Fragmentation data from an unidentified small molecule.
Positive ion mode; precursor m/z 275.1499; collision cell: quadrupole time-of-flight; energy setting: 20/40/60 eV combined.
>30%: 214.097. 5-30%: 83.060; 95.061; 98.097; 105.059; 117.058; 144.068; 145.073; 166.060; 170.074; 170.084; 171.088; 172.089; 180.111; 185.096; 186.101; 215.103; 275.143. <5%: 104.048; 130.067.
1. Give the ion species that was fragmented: [M+H]+
2. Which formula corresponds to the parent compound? C14H18N4O2
3. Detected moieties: amide, aniline nitrogen, benzene ring, imidazole
4. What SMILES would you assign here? CON(C)C(=O)c1ccc(NCc2nccn2C)cc1
